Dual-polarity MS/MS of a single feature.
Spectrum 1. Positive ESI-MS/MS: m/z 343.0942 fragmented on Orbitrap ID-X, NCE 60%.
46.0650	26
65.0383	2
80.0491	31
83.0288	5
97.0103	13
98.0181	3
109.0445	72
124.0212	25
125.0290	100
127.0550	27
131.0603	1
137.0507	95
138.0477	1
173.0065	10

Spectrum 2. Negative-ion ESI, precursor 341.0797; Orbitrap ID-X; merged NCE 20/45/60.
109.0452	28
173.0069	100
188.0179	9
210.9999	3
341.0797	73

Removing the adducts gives 342.0869 from 343.0942 as [M+H]+, 342.0870 from 341.0797 as [M-H]-.
Formula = C15H19FN2O2S2
Smiles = Cc1cc(S(=O)(=O)NCC(c2ccsc2)N(C)C)ccc1F
